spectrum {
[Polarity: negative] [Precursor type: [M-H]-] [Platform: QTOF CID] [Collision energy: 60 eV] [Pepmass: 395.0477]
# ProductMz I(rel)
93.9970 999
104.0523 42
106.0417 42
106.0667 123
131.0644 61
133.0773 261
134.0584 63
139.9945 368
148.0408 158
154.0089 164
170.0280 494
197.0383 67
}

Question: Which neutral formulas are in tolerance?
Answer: C17H17ClN2O5S (+0.8 ppm), C22H12F3O2P (+5.7 ppm), C16H14F2N4O2S2 (+5.9 ppm), C16H9ClF4N6 (+9.2 ppm); 231 CHNOPSFCl formulas within 10 ppm
Question: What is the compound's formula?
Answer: C17H17ClN2O5S
Question: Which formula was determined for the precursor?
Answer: C17H16ClN2O5S-
Question: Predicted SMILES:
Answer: CNS(=O)(=O)c1ccc(C(=O)N(CC(=O)O)Cc2ccc(Cl)cc2)cc1
Question: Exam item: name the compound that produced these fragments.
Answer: 2-{N-[(4-chlorophenyl)methyl]-1-[4-(methylsulfamoyl)phenyl]formamido}acetic acid
